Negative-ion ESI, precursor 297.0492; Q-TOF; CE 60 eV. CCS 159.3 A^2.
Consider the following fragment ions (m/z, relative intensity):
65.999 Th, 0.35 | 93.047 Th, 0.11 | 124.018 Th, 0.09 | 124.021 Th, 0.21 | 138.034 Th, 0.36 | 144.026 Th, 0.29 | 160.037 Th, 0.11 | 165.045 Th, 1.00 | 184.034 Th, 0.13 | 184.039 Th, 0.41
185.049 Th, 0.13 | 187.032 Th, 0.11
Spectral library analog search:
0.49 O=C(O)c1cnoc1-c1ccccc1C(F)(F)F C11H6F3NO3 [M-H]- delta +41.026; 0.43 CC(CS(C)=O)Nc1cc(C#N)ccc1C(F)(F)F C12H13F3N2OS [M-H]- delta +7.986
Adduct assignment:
[M-H]-
Computed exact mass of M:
298.0565
From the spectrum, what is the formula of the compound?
C13H9F3N2O3
Annotate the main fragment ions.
165.045 C11H5N2-
Unsaturation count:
9
Notes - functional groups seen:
carboxylic acid; benzene ring; trifluoromethyl
Annotation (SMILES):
Cc1cc(=O)c(C(=O)O)nn1-c1ccccc1C(F)(F)F
Compound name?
6-methyl-4-oxo-1-[2-(trifluoromethyl)phenyl]-1,4-dihydropyridazine-3-carboxylic acid
